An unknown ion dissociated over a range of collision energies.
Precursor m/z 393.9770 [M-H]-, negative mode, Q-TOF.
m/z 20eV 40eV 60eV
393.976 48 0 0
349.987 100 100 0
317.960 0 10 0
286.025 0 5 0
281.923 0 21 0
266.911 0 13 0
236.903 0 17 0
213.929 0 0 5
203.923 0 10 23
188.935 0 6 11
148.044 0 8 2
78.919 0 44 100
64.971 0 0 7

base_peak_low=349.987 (C12H14BrFNO3S-); base_peak_high=78.919 (Br-)
Assign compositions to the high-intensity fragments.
349.987 C12H14BrFNO3S-; 236.903 C6H3BrFO2S-; 78.919 Br-
Predicted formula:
C13H15BrFNO5S
Inferred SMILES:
COc1cc(Br)c(F)cc1S(=O)(=O)N1CCCC(C(=O)O)C1
